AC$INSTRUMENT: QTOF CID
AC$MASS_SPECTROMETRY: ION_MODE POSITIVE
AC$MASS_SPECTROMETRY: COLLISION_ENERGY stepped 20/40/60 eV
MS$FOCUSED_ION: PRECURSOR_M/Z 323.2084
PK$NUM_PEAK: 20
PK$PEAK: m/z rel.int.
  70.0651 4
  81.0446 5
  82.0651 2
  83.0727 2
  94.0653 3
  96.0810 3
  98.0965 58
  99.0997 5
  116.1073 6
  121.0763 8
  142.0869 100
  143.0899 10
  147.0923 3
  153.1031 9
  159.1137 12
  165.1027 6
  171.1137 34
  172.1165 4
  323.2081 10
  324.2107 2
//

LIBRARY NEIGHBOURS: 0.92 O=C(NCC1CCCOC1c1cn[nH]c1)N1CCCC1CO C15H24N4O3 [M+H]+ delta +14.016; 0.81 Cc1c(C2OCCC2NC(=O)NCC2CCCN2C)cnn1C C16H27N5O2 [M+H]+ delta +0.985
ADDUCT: [M+H]+
NEUTRAL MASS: 322.2005
FORMULA: C16H26N4O3
SMILES: CC(O)C1CCCN1C(=O)NCC1CCCOC1c1cn[nH]c1
